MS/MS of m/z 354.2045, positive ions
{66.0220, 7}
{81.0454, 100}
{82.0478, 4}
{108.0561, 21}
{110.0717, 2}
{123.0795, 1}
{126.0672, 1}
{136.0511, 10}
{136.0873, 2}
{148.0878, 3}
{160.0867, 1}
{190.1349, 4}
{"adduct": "[M+H]+", "formula": "C18H23N7O", "smiles": "CNc1cnc(C(=O)N2CC(c3nc(C4CC4)n[nH]3)C(C3CC3)C2)cn1", "instrument": "Bruker timsTOF Pro 2", "collision_energy": "60 eV", "ccs": "190.2"}
